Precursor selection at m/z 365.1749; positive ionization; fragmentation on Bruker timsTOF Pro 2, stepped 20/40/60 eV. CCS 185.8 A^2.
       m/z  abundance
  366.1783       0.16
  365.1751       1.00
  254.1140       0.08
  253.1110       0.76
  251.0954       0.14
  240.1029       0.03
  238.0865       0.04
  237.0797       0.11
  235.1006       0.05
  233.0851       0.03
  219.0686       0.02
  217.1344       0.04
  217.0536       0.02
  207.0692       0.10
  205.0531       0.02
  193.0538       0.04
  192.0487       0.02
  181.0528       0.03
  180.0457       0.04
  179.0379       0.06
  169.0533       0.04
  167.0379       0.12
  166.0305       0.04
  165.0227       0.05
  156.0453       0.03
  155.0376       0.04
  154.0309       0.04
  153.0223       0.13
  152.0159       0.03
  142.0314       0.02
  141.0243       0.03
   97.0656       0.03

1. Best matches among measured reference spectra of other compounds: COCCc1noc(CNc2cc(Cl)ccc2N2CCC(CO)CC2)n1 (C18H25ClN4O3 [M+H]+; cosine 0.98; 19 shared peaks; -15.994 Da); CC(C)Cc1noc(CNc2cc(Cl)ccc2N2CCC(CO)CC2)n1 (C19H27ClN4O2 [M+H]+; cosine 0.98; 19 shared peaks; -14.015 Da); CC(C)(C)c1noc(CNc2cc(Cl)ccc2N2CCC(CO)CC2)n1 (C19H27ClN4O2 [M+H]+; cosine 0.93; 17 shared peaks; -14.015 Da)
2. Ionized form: [M+H]+
3. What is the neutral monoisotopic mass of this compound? 364.1666
4. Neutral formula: C18H25ClN4O2
5. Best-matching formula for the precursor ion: C18H26ClN4O2+
6. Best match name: [1-(4-chloro-2-{[(3-propyl-1,2,4-oxadiazol-5-yl)methyl]amino}phenyl)piperidin-4-yl]methanol
7. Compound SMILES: c1(Cl)ccc(N2CCC(CO)CC2)c(NCc2nc(CCC)no2)c1
